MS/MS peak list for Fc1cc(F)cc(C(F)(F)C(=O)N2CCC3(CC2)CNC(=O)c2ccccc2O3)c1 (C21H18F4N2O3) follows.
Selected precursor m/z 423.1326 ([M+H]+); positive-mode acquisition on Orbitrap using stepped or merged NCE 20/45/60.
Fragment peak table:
65.0384 9
79.0539 3
93.0332 3
96.0805 9
111.0438 3
121.0281 100
163.0165 24
235.1040 3
238.0838 4
286.0848 3
303.1112 2
423.1324 21
